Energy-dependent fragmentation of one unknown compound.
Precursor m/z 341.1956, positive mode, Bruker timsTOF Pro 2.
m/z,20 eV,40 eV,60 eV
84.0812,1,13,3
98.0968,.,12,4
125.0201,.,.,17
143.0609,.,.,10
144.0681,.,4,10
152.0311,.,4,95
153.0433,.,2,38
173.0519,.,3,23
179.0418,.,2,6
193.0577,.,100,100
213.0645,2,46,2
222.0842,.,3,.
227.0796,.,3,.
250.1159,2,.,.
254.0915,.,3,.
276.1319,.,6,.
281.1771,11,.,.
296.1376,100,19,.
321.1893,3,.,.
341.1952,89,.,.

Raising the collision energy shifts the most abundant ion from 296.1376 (C15H17F3N3+) to 193.0577 (C10H7F2N2+).
1. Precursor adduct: [M+H]+
2. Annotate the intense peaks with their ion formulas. 296.1376 C15H17F3N3+; 281.1771 C17H21N4+; 213.0645 C10H8F3N2+; 193.0577 C10H7F2N2+; 173.0519 C10H6FN2+; 153.0433 C10H5N2+; 152.0311 C8H4F2N+; 143.0609 C9H7N2+
3. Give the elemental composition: C17H23F3N4
4. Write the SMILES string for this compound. CN(C)C1CCN(CCNc2cc(C#N)ccc2C(F)(F)F)CC1
